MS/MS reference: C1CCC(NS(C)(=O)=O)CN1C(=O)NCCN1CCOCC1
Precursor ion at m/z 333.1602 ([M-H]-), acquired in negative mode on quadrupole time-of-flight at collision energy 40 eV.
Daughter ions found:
93.9976 64 CH4NO2S-
162.0469 53 C5H10N2O2S-
177.0706 999 C6H13N2O2S-
